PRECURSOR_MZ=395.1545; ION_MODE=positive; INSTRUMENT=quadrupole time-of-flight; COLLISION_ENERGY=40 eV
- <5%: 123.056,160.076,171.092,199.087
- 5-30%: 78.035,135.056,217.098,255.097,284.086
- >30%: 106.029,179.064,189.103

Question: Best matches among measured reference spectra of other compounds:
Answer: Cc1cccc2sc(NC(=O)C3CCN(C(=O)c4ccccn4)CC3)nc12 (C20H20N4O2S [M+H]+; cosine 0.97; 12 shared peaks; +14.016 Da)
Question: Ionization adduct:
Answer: [M+H]+
Question: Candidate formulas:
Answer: C21H19F5N2 (+1.0 ppm), C21H22N4O2S (+2.2 ppm), C13H20F6N4O3 (+8.3 ppm); 144 CHNOPSFCl formulas within 10 ppm
Question: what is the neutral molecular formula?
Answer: C21H22N4O2S
Question: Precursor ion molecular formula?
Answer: C21H23N4O2S+
Question: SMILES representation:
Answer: C(=O)(c1ccccn1)N1CCC(C(=O)Nc2nc3c(C)cc(C)cc3s2)CC1
